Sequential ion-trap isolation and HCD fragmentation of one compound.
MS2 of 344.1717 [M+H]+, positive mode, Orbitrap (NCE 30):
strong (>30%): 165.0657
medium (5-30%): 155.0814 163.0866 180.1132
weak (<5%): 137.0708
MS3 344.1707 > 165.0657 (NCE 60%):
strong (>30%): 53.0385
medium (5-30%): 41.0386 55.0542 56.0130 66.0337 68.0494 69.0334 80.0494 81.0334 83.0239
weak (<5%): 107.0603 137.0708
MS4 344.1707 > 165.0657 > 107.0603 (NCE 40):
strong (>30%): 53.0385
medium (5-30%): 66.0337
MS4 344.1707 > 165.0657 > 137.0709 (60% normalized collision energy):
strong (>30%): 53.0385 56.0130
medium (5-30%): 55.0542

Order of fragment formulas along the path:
C17H22N5O3+ -(C9H13N3O)-> C8H9N2O2+ -(C2H2O2)-> C6H7N2+
C17H22N5O3+ -(C9H13N3O)-> C8H9N2O2+ -(CO)-> C7H9N2O+
FORMULA: C17H21N5O3
SMILES: Cc1ncn(CC(=O)NCCn2nc(C3CC3)ccc2=O)c(=O)c1C
